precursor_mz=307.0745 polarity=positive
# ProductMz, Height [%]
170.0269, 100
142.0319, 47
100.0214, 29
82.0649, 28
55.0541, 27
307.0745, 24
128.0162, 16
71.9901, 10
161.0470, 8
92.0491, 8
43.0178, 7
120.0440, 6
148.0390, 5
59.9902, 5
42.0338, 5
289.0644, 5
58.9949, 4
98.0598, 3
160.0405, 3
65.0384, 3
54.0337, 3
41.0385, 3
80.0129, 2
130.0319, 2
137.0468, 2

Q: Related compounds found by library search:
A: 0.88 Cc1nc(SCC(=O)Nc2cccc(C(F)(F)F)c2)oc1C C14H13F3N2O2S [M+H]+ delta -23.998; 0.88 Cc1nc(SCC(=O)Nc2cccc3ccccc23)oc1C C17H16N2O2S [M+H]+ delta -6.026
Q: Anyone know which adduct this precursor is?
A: [M+H]+
Q: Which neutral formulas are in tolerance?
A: C14H14N2O4S (-0.7 ppm), C7H9ClF2N10 (+1.3 ppm), C14H20ClFS2 (-2.2 ppm), C14H12ClFN4O (-3.7 ppm), C16H15ClO4 (+4.4 ppm); 36 CHNOPSFCl formulas within 5 ppm
Q: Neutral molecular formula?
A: C14H14N2O4S
Q: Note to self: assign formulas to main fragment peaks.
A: 170.0269 C7H8NO2S+, 142.0319 C6H8NOS+, 128.0162 C5H6NOS+, 100.0214 C4H6NS+, 71.9901 C2H2NS+
Q: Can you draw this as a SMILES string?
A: Cc1nc(SCC(=O)Nc2ccc3c(c2)OCO3)oc1C
Q: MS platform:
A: Orbitrap ID-X, MSn scans merged into one pseudo-MS2
Q: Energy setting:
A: stepped or merged NCE 20/30/40/60
